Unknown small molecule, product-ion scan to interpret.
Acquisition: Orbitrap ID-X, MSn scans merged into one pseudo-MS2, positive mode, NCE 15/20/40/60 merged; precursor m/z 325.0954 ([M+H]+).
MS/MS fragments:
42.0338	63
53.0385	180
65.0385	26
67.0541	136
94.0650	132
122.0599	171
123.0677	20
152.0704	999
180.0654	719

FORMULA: C13H16N4O4S
SMILES: c1(C)cc(=O)c(OC)cn1CC(=O)Nc1nnc(COC)s1
